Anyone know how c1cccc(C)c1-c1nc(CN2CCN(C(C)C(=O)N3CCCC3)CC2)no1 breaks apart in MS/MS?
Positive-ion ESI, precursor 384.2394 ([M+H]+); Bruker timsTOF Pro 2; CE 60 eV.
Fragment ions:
strong (>30%): 82.0655 97.0770 125.1079
medium (5-30%): 83.0607 84.0809 91.0548 96.0812 98.0839 110.0840 112.0999 119.0498
weak (<5%): 95.0605
